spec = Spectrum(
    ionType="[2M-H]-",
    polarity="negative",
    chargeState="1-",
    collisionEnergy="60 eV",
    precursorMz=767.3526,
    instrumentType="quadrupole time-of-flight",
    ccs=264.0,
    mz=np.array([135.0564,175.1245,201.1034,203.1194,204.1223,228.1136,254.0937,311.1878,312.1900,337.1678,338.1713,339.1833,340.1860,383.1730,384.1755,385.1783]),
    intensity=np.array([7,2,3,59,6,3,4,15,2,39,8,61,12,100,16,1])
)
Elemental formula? C20H24N4O4. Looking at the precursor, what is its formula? C40H47N8O8-. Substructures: carboxylic acid; amide; benzene ring; piperidine; pyrazole. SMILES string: Cn1cc(CCC(=O)Nc2cccc(C(=O)N3CCCCC3C(=O)O)c2)cn1. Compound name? 1-{3-[3-(1-methyl-1H-pyrazol-4-yl)propanamido]benzoyl}piperidine-2-carboxylic acid.
